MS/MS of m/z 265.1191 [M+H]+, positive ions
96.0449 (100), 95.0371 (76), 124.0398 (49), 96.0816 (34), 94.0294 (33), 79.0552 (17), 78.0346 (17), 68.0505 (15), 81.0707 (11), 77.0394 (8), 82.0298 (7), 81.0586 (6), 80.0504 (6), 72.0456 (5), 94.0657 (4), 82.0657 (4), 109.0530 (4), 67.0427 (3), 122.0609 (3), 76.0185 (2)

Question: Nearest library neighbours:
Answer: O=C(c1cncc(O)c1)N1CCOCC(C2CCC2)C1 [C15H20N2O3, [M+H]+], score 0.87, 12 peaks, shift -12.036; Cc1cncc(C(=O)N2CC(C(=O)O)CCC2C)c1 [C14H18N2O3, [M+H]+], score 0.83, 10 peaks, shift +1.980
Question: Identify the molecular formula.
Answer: C13H16N2O4
Question: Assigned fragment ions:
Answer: 124.0398 C6H6NO2+, 96.0816 C6H10N+, 96.0449 C5H6NO+, 95.0371 C5H5NO+, 94.0294 C5H4NO+
Question: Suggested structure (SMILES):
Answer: CC1CC(C(=O)O)CCN1C(=O)c1cncc(O)c1
Question: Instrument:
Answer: Bruker timsTOF Pro 2
Question: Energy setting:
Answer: 60 eV
